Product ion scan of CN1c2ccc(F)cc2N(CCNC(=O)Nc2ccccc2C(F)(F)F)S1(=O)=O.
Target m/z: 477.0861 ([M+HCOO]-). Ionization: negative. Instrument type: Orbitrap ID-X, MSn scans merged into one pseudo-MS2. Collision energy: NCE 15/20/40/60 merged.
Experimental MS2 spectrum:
41.014 (2%) CHN2-
64.019 (4%)
75.011 (2%)
91.030 (18%)
100.019 (3%) C7H2N-
102.022 (25%)
115.030 (5%) C7H3N2-
117.046 (6%) C7H5N2-
122.029 (14%)
135.036 (37%) C7H4FN2-
137.052 (2%) C7H6FN2-
160.038 (20%) C7H5F3N-
185.990 (22%) C6H3FN2O2S-
201.014 (100%) C7H6FN2O2S-
431.080 (7%) C17H15F4N4O3S-
